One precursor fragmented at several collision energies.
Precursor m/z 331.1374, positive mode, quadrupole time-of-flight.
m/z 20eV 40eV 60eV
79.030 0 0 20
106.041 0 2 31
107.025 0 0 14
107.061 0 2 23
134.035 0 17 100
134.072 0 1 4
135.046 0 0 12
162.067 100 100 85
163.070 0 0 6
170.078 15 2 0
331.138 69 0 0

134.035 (C6H4N3O+) becomes the base peak at high energy, while 162.067 (C8H8N3O+) holds that role at low energy.
Precursor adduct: [M+H]+
Which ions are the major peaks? 170.078 C9H10F2N+, 162.067 C8H8N3O+, 134.035 C6H4N3O+, 107.061 C6H7N2+, 107.025 C5H3N2O+, 106.041 C5H4N3+
So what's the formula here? C17H16F2N4O
Deduced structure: Fc1cc(F)c2c(c1)CN(C(=O)Nc1cnc(C3CC3)nc1)CC2
